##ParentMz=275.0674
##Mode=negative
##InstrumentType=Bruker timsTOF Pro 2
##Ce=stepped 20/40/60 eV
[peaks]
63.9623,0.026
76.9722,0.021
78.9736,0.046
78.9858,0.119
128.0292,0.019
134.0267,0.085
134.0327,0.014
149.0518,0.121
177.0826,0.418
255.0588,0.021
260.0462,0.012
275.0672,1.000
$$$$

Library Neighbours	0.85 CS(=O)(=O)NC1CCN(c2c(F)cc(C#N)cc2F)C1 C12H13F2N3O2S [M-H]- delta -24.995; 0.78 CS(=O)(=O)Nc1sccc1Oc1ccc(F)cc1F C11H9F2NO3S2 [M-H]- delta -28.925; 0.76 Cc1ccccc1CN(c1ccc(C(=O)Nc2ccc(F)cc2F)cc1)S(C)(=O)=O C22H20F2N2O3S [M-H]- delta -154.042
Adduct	[M-H]-
Neutral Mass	276.0744
Candidate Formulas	C11H14F2N2O2S (+1.0 ppm), C10H16ClF3O3 (+2.4 ppm), C7H18Cl2N4O3 (-3.3 ppm), C13H21ClS2 (-9.6 ppm), C8H18FO7P (-9.9 ppm); 40 CHNOPSFCl formulas within 10 ppm
Formula	C11H14F2N2O2S
Fragments	177.0826 C10H10FN2-; 149.0518 C8H6FN2-; 134.0267 C4H8NO2S-; 78.9858 CH3O2S-; 78.9736 HNO2S-
Smiles	CS(=O)(=O)NC1CCN(c2c(F)cccc2F)C1
